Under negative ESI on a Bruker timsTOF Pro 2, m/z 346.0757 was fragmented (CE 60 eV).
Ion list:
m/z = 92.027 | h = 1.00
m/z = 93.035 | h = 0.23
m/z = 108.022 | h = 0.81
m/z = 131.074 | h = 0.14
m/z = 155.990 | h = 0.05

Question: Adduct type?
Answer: [M-H]-
Question: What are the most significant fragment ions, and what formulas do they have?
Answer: 131.074 C9H9N-, 93.035 C6H5O-, 92.027 C6H4O-
Question: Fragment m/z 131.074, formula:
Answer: C9H9N-
Question: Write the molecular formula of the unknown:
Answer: C17H17NO5S
Question: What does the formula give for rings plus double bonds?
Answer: 10
Question: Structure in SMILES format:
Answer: O=C(O)COc1ccc(S(=O)(=O)Nc2ccc3c(c2)CCC3)cc1
